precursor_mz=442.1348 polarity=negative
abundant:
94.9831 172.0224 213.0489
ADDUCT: [M-H]-
CANDIDATE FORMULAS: C19H24F3N5S2 (-1.0 ppm), C24H21N5O2S (+1.1 ppm), C19H27ClF4NO2P (+3.8 ppm), C16H26FNO12 (-4.1 ppm), C17H31Cl2F4NOS (-4.2 ppm); 110 CHNOPSFCl formulas within 5 ppm
FORMULA: C24H21N5O2S
FRAGMENTS: 213.0489 C12H9N2S-
SMILES: Cc1nn(-c2ccccc2)c2sc(C(=O)Nc3c(C)n(C)n(-c4ccccc4)c3=O)cc12
INSTRUMENT: Orbitrap ID-X
COLLISION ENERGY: NCE 60%
